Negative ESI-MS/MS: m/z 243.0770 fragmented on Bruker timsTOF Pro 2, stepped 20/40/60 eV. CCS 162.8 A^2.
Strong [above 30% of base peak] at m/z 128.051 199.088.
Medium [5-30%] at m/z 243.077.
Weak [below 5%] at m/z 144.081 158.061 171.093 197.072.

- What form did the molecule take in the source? [M-H]-
- Monoisotopic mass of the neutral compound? 244.0848
- Which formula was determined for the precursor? C13H11N2O3-
- Note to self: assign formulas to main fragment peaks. 199.088 C12H11N2O-, 197.072 C12H9N2O-, 128.051 C9H6N-
- What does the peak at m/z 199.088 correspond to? C12H11N2O-
- What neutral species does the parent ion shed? CO2 (carbon dioxide) to 199.088; CH2O2 (formic acid (or H2O + CO)) to 197.072
- Which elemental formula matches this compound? C13H12N2O3
- Index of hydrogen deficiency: 9
- Contained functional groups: carboxylic acid, amide, benzene ring, pyridine
- Identify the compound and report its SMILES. CC(NC(=O)c1ccc2ncccc2c1)C(=O)O
